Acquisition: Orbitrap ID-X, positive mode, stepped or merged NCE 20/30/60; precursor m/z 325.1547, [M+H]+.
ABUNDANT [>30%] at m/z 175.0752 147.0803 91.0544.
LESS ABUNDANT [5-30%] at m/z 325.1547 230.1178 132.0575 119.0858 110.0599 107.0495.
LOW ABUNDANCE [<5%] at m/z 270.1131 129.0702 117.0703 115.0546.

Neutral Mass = 324.1474
Fragments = 230.1178 C14H16NO2+, 175.0752 C11H11O2+, 147.0803 C10H11O+, 132.0575 C9H8O+, 119.0858 C9H11+, 110.0599 C6H8NO+, 107.0495 C7H7O+, 91.0544 C7H7+
Formula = C19H20N2O3
Groups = amide, methoxy, benzene ring, pyridine
Name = 4-({1-[1-(2-methoxyphenyl)cyclopropanecarbonyl]azetidin-3-yl}oxy)pyridine
Smiles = COc1ccccc1C1(C(=O)N2CC(Oc3ccncc3)C2)CC1
